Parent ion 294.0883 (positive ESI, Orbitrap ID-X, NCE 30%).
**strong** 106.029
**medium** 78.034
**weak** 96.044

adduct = [M+H]+
formula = C16H11N3O3
groups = amide; benzene ring; pyridine
smiles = c1cccc2occ(C=NNC(=O)c3cccnc3)c(=O)c12
name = STAT5 Inhibitor
